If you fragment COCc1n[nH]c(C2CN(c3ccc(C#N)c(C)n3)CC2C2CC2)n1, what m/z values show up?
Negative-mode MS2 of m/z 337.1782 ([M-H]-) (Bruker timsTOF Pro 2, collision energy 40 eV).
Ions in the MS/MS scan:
m/z,intensidade,atribuição
132.057,0.38,C7H6N3-
160.088,0.23,C9H10N3-
161.096,0.16,
162.104,0.33,C9H12N3-
192.114,1.00,C10H14N3O-
198.104,0.19,C12H12N3-
306.160,0.17,C17H18N6-
337.177,0.81,C18H21N6O-
Collision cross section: 201.3
